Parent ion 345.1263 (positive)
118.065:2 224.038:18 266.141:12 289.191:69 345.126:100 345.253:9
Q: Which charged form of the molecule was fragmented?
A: [M+H]+
Q: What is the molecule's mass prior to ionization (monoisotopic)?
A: 344.1195
Q: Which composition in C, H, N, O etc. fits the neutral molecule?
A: C18H20N2O3S
Q: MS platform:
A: Orbitrap ID-X
Q: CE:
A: 20% (normalized)
